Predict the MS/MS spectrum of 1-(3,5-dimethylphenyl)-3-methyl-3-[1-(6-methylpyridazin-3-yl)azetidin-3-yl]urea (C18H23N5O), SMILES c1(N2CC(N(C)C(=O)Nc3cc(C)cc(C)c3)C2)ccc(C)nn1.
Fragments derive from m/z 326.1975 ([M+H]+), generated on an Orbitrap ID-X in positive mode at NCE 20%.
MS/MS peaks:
{"peaks": [[326.196,100],[217.134,6],[206.128,3],[179.129,77],[160.112,5],[148.087,45]]}
